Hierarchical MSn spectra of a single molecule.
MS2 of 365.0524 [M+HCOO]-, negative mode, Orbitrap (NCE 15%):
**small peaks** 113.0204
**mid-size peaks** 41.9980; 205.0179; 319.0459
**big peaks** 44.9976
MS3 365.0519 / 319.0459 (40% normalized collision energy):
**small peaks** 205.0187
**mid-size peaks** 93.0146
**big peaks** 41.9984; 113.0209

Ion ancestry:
C15H11F2N4O3S-, minus CH2O2 gives C14H9F2N4OS-
formula: C14H10F2N4OS
smiles: O=C(NCc1cn(-c2ccsc2)nn1)c1c(F)cccc1F
